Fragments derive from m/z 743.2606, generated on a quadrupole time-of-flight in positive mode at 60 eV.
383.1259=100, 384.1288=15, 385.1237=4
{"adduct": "[2M+Na]+", "neutral_mass": "360.1353", "formula": "C18H21ClN4O2", "precursor_ion": "C36H42Cl2N8NaO4+"}
